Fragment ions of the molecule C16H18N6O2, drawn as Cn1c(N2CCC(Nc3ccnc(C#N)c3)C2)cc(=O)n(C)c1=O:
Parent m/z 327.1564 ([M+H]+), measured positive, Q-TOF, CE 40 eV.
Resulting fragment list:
ion 327.1575: 15 C16H19N6O2+
ion 208.1087: 71 C10H14N3O2+
ion 189.1144: 50 C10H13N4+
ion 180.0773: 45 C8H10N3O2+
ion 172.0876: 100 C10H10N3+
ion 168.0773: 67 C7H10N3O2+
ion 157.0643: 19
ion 151.0873: 41
ion 145.0765: 17 C9H9N2+
ion 130.0404: 33 C7H4N3+
ion 123.0559: 25 C6H7N2O+
ion 120.0563: 69 C6H6N3+
ion 95.0615: 66 C5H7N2+
ion 94.0659: 33
ion 82.0296: 59
ion 70.0662: 22 C4H8N+
Ion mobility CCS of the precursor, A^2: 172.9
